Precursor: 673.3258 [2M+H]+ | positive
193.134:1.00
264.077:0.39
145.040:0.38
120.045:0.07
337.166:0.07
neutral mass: 336.1586
formula: C19H20N4O2
fragments: 264.077 C15H10N3O2+; 193.134 C11H17N2O+; 145.040 C8H5N2O+
smiles: CCN(CC)C(=O)c1cccc(NC(=O)c2n[nH]c3ccccc23)c1
name: N-[3-(diethylcarbamoyl)phenyl]-1H-indazole-3-carboxamide
instrument: Bruker timsTOF Pro 2
collision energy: 60 eV
ccs: 253.5
